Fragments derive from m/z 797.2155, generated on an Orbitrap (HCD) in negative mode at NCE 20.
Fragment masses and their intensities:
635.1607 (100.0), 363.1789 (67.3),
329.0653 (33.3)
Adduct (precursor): [M-H]-
Chemical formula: C35H42O21
What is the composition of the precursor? C35H41O21-
Identify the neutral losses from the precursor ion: C6H10O5 (an anhydrohexose) to 635.1607
Which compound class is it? Phenylpropanoids and polyketides > Flavonoids > Flavonoid glycosides
Tentative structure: CC(=O)OCC1OC(Oc2c(-c3ccc(O)cc3)oc3cc(OC4OC(CO)C(O)C(O)C4O)cc(O)c3c2=O)C(OC2OC(C)C(O)C(O)C2O)C(O)C1O
